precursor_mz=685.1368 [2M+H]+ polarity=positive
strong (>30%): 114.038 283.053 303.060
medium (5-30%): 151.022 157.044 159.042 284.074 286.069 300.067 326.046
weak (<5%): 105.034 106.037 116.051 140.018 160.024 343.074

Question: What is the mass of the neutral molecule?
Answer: 342.0650
Question: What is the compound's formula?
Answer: C15H13F3N2O2S
Question: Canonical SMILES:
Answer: FC(F)(F)c1ccc(CC(=O)Nc2cc(C(N)=O)sc2C)cc1
Question: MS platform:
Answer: Bruker timsTOF Pro 2
Question: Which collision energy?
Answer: 60 eV
Question: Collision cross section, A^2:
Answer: 246.5
